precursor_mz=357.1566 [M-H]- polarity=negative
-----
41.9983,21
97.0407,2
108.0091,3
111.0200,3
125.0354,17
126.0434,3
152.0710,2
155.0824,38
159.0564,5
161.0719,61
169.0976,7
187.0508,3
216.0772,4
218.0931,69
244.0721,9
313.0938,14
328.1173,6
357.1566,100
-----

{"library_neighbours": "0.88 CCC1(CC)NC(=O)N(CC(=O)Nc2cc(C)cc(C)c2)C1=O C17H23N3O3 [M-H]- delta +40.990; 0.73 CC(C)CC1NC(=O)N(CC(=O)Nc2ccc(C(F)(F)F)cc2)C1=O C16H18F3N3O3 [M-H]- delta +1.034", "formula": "C18H22N4O4", "fragments": "218.0931 C11H12N3O2-, 161.0719 C9H9N2O-, 155.0824 C7H11N2O2-, 125.0354 C5H5N2O2-, 41.9983 CNO-", "diagnostic_ions": "41.9983 = cyanate", "rdbe": "10", "smiles": "CCC1(CC)NC(=O)N(CC(=O)Nc2ccc3c(c2)C(=O)NCC3)C1=O", "instrument": "Orbitrap ID-X, MSn scans merged into one pseudo-MS2", "collision_energy": "merged NCE 20/40/45/60"}
